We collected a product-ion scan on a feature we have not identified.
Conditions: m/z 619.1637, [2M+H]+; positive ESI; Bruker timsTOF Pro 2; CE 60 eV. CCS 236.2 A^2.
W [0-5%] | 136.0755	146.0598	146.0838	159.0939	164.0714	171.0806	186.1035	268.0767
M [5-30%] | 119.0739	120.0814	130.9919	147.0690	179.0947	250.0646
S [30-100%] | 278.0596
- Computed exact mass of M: 309.0783
- The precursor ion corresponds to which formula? C26H31N6O8S2+
- Fragment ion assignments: 278.0596 C12H12N3O3S+; 250.0646 C11H12N3O2S+; 136.0755 C8H10NO+; 130.9919 C3H3N2O2S+; 120.0814 C8H10N+; 119.0739 C8H9N+
- What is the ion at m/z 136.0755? C8H10NO+
- What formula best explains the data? C13H15N3O4S
- Number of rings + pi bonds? 8
- Structural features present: ester, methoxy, aniline nitrogen, sulfonamide, benzene ring, pyrazole
- Molecular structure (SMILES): COC(=O)c1cc(NS(=O)(=O)c2cn[nH]c2)cc(C)c1C
- Putative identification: methyl 2,3-dimethyl-5-(1H-pyrazole-4-sulfonamido)benzoate
